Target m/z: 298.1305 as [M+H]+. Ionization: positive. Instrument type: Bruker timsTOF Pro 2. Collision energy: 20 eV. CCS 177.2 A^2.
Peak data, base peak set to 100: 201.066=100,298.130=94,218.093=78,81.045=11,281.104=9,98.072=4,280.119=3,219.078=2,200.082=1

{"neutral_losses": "H3N (ammonia) to 281.104", "formula": "C15H15N5O2", "smiles": "COc1ccc(-c2cc(C(=O)NCc3ncc[nH]3)[nH]n2)cc1"}
